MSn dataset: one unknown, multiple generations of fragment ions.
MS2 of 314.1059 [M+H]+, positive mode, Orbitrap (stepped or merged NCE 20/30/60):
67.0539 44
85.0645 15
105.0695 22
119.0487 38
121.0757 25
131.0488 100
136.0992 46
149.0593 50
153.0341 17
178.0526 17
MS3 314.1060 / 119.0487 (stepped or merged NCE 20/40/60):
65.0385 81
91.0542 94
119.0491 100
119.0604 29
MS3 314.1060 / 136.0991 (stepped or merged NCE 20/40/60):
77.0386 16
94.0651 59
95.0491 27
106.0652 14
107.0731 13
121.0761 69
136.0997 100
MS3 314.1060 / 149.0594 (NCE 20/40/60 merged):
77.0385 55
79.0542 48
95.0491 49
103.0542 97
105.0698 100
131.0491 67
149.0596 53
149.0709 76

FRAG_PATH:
C14H20NO5S+, minus C6H13NO4S gives C8H7O+
C14H20NO5S+, minus C5H11NO3S gives C9H9O2+
formula: C14H19NO5S
smiles: S(=O)(=O)(CC1CCCO1)NCCc1ccc(C(=O)O)cc1
